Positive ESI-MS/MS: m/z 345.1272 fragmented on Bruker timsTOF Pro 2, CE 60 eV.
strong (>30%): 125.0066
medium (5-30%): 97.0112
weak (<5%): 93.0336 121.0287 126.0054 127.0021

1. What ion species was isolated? [M+H]+
2. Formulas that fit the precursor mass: C10H19ClF6N4 (-0.9 ppm), C18H20N2O3S (+1.3 ppm), C18H18ClFN4 (-1.4 ppm); 81 CHNOPSFCl formulas within 10 ppm
3. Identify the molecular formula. C18H20N2O3S
4. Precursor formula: C18H21N2O3S+
5. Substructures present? amide; alcohol; benzene ring; piperidine; thiophene
6. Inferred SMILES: Cc1cscc1C(=O)Nc1ccc(C(=O)N2CCC(O)CC2)cc1
